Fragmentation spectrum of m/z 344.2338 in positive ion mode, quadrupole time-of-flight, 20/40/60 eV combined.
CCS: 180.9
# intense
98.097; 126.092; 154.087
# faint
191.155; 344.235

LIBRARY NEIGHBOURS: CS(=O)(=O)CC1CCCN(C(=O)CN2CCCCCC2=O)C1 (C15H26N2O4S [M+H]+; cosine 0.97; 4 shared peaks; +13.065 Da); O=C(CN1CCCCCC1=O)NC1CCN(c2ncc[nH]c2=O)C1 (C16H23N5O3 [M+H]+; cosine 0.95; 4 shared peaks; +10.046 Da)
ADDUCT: [M+H]+
FORMULA: C20H29N3O2
PRECURSOR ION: C20H30N3O2+
FRAGMENTS: 154.087 C8H12NO2+; 126.092 C7H12NO+; 98.097 C6H12N+
SMILES: Cc1cccc(NC2CCN(C(=O)CN3CCCCCC3=O)CC2)c1
